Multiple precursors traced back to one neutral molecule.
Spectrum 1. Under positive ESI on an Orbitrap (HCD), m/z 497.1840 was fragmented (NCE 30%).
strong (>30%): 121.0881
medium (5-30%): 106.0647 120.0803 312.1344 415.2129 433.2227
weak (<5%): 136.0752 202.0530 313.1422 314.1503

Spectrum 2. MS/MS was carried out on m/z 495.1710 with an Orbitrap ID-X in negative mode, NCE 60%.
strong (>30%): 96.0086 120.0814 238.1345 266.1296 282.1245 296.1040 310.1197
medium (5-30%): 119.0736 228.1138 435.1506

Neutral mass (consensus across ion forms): 496.1767 from 497.1840 as [M+H]+, 496.1783 from 495.1710 as [M-H]-
Question: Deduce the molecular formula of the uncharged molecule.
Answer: C25H28N4O5S
Question: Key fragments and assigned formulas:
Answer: from the [M-H]- precursor, 310.1197 C17H16N3O3-, 282.1245 C16H16N3O2-, 266.1296 C16H16N3O-, 238.1345 C15H16N3-, 120.0814 C8H10N-
Question: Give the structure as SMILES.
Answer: CCCc1nn2c(c1-c1ccc(OC)c(S(=O)(=O)Nc3ccc(CC)cc3)c1)NC(=O)CCC2=O
